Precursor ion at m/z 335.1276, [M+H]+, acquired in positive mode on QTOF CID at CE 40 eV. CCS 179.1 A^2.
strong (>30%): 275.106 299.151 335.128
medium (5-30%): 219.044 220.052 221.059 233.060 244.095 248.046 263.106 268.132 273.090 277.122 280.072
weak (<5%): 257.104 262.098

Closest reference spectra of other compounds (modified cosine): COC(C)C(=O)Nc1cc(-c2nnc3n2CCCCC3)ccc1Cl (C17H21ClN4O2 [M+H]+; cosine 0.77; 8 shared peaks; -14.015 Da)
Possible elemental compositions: C11H22ClF3N4S (-0.8 ppm), C13H20ClFN4O3 (-1.4 ppm), C16H19ClN4O2 (+2.0 ppm), C9H24ClFN6S2 (+8.0 ppm), C13H23ClN4O2S (-8.1 ppm); 74 CHNOPSFCl formulas within 10 ppm
Predicted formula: C16H19ClN4O2
Composition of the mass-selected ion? C16H20ClN4O2+
Main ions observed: 299.151 C16H19N4O2+; 277.122 C14H18ClN4+; 275.106 C14H16ClN4+; 273.090 C14H14ClN4+; 263.106 C13H16ClN4+
Which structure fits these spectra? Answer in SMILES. COCC(=O)Nc1cc(-c2nnc3n2CCCCC3)ccc1Cl
